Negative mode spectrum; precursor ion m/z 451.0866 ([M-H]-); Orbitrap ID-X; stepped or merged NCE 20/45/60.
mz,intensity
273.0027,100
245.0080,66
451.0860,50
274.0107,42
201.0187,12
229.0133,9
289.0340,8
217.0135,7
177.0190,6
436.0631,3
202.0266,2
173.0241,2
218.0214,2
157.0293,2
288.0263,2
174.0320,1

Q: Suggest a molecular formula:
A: C20H20O12
Q: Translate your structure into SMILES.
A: c12c(O)cc(OC3OC(CO)C(O)C(O)C3O)c(OC)c1oc1c(O)ccc(O)c1c2=O
